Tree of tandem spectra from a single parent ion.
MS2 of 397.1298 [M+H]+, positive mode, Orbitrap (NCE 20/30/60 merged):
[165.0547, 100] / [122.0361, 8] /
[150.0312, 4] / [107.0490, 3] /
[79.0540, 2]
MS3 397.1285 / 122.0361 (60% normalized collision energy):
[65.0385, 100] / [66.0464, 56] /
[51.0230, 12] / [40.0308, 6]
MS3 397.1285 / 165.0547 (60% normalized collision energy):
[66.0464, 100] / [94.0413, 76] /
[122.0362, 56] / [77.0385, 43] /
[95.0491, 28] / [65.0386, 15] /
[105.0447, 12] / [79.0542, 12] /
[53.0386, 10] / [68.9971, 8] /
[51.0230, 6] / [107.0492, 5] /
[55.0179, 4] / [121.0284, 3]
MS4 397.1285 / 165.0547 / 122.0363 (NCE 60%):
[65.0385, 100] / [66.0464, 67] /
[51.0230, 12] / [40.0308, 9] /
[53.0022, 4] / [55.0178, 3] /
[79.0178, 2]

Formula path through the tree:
C22H21O7+, minus C15H15O5 gives C7H6O2+
C22H21O7+, minus C13H12O4 gives C9H9O3+, minus C2H3O gives C7H6O2+
{"formula": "C22H20O7", "class": "Azaphilones", "np_class": "Polyketides / Chromanes / Azaphilones", "name": "[7-methyl-6,8-dioxo-3-[(E)-prop-1-enyl]isochromen-7-yl] 4-hydroxy-2-methoxy-6-methylbenzoate", "smiles": "CC=CC1=CC2=CC(=O)C(C)(OC(=O)c3c(C)cc(O)cc3OC)C(=O)C2=CO1"}
